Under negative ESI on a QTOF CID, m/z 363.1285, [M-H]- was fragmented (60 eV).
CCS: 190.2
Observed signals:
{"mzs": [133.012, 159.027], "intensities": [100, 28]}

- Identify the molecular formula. C20H20N4OS
- Can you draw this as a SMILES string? O=C(NCC1CCCN1c1cccnn1)c1cscc1-c1ccccc1
